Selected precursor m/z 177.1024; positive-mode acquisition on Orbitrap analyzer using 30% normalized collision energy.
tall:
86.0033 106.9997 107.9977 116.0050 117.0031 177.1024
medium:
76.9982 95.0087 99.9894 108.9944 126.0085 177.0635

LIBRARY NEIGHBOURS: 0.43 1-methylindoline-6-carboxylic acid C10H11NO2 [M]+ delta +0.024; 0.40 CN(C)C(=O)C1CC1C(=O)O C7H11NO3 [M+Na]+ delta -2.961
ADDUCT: [M+H-H2O]+
FORMULA: C10H14N2O2
SMILES: O=C(O)c1cc(C2CCCCC2)[nH]n1
NAME: 3-cyclohexyl-1H-pyrazole-5-carboxylic acid
